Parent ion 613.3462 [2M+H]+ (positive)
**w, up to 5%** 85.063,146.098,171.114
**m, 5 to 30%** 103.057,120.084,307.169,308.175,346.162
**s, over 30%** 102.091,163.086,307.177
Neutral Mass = 306.1692
Formula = C15H22N4O3
Rdbe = 7
Smiles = CC(NC(=O)NCC1CCCO1)c1ccc(NC(N)=O)cc1
Instrument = Bruker timsTOF Pro 2
Collision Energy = 20/40/60 eV combined
Ccs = 240.0
